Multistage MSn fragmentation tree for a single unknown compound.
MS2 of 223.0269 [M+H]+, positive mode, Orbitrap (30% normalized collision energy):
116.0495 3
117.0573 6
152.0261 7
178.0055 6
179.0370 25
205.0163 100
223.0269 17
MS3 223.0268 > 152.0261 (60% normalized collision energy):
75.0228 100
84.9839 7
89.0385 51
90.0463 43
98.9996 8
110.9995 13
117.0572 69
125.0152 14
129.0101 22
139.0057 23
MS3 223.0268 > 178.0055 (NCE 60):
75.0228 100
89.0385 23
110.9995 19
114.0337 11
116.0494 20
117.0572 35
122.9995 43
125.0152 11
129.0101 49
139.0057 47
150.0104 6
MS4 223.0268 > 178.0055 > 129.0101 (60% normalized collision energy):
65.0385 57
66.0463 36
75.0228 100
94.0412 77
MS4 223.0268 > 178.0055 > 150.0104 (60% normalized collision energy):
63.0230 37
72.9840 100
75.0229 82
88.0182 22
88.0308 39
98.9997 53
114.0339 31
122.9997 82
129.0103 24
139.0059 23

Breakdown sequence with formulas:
C10H8ClN2O2+ -(CH3NO)-> C9H5ClNO+ -(CO)-> C8H5ClN+
1. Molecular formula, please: C10H7ClN2O2
2. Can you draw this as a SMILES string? O=C(O)c1cn[nH]c1-c1ccccc1Cl
